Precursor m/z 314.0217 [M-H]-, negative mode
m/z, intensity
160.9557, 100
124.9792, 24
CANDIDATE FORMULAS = C11H11Cl2N5O2 (0.0 ppm), C11H19Cl2NOS2 (+1.5 ppm), C20H4F3N (-1.9 ppm), C9H6F5N3O4 (+3.6 ppm); 32 CHNOPSFCl formulas within 5 ppm
FORMULA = C11H11Cl2N5O2
GROUPS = amide; benzene ring; aryl chloride
SMILES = CC(Oc1ccc(Cl)cc1Cl)C(=O)Nc1nnn(C)n1
INSTRUMENT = Orbitrap ID-X
COLLISION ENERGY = NCE 60%
